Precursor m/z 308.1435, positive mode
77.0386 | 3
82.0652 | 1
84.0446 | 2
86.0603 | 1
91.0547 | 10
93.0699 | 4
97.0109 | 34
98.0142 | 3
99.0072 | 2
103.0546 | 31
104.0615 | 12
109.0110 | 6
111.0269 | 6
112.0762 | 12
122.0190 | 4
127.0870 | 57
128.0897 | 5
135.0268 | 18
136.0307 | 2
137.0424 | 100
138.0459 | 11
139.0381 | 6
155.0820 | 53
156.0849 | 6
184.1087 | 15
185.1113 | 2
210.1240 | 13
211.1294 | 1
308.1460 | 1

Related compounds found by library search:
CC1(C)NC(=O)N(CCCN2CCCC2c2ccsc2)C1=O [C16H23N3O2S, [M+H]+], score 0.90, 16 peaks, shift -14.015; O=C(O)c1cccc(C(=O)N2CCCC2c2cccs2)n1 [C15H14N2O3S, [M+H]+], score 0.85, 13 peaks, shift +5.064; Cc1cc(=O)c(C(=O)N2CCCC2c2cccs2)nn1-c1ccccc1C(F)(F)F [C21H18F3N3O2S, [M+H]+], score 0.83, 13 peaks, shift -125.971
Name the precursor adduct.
[M+H]+
Possible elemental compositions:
C15H21N3O2S (+2.5 ppm), C11H21N3O7 (-5.6 ppm), C7H20ClF2N7O2 (+8.8 ppm); 31 CHNOPSFCl formulas within 10 ppm
What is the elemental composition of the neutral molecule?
C15H21N3O2S
What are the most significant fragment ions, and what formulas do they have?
155.0820 C7H11N2O2+, 137.0424 C8H9S+, 135.0268 C8H7S+, 127.0870 C6H11N2O+, 97.0109 C5H5S+
Translate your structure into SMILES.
CC1(C)NC(=O)N(CCN2CCCC2c2ccsc2)C1=O
MS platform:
Bruker timsTOF Pro 2
Energy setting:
40 eV
CCS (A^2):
167.3
